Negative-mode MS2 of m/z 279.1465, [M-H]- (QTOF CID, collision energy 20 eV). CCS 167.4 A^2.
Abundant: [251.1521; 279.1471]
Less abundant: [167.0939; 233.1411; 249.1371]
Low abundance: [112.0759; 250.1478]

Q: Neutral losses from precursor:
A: CO (carbon monoxide) to 251.1521, CH2O (formaldehyde) to 249.1371
Q: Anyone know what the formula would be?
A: C13H20N4O3
Q: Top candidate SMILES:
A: C1CCCN(CC(=O)NCc2cncn2C)C(=O)C1O
